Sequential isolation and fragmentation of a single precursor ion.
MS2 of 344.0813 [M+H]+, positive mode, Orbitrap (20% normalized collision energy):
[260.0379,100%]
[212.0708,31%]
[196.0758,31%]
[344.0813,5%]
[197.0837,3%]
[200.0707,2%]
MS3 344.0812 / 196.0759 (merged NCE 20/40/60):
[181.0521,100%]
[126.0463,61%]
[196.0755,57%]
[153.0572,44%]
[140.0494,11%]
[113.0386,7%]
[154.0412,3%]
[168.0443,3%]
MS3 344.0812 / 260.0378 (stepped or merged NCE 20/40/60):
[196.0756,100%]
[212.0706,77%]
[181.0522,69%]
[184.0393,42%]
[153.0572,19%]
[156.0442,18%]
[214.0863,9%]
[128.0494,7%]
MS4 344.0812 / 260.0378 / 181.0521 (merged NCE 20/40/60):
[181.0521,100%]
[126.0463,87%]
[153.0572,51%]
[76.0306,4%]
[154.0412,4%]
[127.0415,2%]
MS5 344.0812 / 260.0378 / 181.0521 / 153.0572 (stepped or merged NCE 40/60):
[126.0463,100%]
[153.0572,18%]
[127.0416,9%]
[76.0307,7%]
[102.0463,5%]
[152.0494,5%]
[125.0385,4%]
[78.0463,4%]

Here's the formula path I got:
C15H14N5O3S+, minus C2H4N4O2S gives C13H10NO+
C15H14N5O3S+, minus C2H4N4 gives C13H10NO3S+, minus CH3O2S gives C12H7NO+, minus CO gives C11H7N+
formula: C15H13N5O3S
smiles: CCN1C(=O)c2cccc3c(S(=O)(=O)Nc4ncn[nH]4)ccc1c23
